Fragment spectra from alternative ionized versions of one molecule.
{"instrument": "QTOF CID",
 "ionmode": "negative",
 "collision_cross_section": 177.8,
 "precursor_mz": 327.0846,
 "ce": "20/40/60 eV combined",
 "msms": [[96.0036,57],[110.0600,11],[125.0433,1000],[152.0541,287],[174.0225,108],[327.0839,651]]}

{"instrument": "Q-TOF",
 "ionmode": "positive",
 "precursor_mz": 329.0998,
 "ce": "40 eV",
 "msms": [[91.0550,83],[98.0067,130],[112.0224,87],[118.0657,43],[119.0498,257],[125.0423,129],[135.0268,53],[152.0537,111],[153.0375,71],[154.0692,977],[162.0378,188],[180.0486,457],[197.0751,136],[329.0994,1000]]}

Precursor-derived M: 328.0919 from 327.0846 as [M-H]-; 328.0925 from 329.0998 as [M+H]+.
Formula: C14H20N2O3S2
Fragments: from the [M-H]- precursor, 174.0225 C6H8NO3S-, 152.0541 C8H10NS-, 96.0036 C5H4S-
Smiles: O=C(NC1CCS(=O)(=O)CC1)c1scnc1C1CCCC1
